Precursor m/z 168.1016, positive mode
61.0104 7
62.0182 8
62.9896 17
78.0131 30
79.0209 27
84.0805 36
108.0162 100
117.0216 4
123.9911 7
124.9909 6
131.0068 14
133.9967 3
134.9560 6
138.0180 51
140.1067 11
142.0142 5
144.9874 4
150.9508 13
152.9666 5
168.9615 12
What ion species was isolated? [M+H-H2O]+. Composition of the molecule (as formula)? C9H15NO3. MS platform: Orbitrap ID-X. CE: 20% (normalized).
